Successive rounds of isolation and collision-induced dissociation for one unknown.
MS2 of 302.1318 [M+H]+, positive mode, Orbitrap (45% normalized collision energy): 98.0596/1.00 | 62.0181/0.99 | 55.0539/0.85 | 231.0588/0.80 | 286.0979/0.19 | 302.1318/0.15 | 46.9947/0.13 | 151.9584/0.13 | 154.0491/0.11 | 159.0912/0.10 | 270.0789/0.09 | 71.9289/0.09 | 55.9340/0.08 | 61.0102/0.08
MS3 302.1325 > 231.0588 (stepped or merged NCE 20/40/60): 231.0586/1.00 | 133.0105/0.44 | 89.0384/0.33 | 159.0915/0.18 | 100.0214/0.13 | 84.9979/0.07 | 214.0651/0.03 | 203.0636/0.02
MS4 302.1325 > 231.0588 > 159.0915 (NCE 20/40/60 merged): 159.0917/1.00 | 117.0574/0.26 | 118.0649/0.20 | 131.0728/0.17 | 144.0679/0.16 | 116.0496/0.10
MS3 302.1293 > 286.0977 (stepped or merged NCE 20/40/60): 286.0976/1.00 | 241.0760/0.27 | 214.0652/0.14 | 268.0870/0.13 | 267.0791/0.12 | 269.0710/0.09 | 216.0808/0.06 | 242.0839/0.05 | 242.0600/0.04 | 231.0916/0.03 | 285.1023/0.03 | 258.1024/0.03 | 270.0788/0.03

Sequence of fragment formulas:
C16H20N3OS+ -(C4H9N)-> C12H11N2OS+
Q: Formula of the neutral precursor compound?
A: C16H19N3OS
Q: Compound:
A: N,N-dimethyl-4-phenyl-5-(1-pyrrolidinylcarbonyl)-1,3-thiazol-2-amine
Q: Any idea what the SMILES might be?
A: CN(C)c1nc(-c2ccccc2)c(C(=O)N2CCCC2)s1
